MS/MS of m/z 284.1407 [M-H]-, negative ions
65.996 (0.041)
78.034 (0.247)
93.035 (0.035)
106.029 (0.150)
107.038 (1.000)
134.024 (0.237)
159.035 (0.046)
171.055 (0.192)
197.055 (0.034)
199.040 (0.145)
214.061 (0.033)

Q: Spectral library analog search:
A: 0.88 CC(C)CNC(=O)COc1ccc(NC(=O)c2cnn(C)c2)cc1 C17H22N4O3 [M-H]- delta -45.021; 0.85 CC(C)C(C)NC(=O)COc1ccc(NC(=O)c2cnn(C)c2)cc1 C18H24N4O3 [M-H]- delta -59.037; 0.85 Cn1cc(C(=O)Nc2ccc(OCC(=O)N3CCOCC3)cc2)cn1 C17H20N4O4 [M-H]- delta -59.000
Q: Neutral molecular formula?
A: C16H19N3O2
Q: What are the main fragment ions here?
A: 134.024 C7H4NO2-, 107.038 C6H5NO-, 78.034 C5H4N-
Q: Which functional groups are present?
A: amide, benzene ring, pyrazole
Q: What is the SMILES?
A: Cn1cc(C(=O)Nc2ccc(OC3CCCC3)cc2)cn1
Q: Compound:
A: N-[4-(cyclopentyloxy)phenyl]-1-methyl-1H-pyrazole-4-carboxamide
Q: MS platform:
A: Bruker timsTOF Pro 2
Q: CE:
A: 60 eV
Q: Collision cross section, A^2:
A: 180.4
